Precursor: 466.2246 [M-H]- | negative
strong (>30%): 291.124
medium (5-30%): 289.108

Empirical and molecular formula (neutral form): C28H29N5O2
Main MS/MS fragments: 291.124 C17H15N4O-; 289.108 C17H13N4O-
Identify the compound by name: N-[2-(1H-INDOL-3-YL)ETHYL]-3-{6-METHOXY-3,4-DIMETHYL-1-PHENYL-1H-PYRAZOLO[3,4-B]PYRIDIN-5-YL}PROPANAMIDE
Output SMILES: COc1nc2c(c(C)nn2-c2ccccc2)c(C)c1CCC(=O)NCCc1c[nH]c2ccccc12
Instrument: Orbitrap ID-X
Energy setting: NCE 60
